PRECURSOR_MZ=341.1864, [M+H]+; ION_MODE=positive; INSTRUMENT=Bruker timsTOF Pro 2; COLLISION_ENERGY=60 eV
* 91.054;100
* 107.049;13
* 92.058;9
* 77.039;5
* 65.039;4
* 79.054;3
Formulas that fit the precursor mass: C20H24N2O3 (+1.3 ppm), C11H29N6O2PS (-5.6 ppm), C17H28N2O3S (-8.6 ppm), C16H20N8O (+9.2 ppm); 42 CHNOPSFCl formulas within 10 ppm. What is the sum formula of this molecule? C20H24N2O3. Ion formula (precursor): C20H25N2O3+. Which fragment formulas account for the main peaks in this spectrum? 107.049 C7H7O+, 91.054 C7H7+, 77.039 C6H5+, 65.039 C5H5+. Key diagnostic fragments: 91.054 = benzyl/tropylium; 77.039 = phenyl. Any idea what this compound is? N-[(4-benzylmorpholin-2-yl)methyl]-2-(2-hydroxyphenyl)acetamide. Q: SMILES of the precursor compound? N(CC1CN(Cc2ccccc2)CCO1)C(=O)Cc1ccccc1O.
